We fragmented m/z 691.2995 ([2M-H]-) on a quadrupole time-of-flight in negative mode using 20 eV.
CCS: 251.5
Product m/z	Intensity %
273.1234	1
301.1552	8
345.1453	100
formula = C18H22N2O5
smiles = CCOc1ccccc1C(=O)N1CCN(C(=O)C2(C(=O)O)CC2)CC1
name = 1-[4-(2-ethoxybenzoyl)piperazine-1-carbonyl]cyclopropane-1-carboxylic acid
